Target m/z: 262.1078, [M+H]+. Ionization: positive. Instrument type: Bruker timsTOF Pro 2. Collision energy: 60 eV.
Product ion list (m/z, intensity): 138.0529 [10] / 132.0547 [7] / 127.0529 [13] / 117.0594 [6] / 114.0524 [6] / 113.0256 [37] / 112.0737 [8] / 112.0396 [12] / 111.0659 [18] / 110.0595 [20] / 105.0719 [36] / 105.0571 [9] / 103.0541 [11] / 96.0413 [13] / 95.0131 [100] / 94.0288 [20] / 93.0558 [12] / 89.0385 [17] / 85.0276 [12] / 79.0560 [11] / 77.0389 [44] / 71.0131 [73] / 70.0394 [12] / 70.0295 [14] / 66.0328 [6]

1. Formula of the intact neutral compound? C14H15NO4
2. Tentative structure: O=C(O)C1CC1C(=O)N1CCOc2ccccc2C1
